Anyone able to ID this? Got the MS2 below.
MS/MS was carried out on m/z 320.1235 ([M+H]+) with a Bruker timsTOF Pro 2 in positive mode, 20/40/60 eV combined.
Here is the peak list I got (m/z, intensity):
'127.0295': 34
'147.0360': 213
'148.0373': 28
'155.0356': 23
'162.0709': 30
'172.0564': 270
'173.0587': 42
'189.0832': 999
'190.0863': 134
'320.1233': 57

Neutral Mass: 319.1155
Precursor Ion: C16H19FN3OS+
Formula: C16H18FN3OS
Rdbe: 9
Groups: amide; aniline nitrogen; nitrile; thioether; benzene ring; pyrrolidine; aryl fluoride
Smiles: Fc1cccc(N2CCCC2C(=O)N2CCSCC2)c1C#N
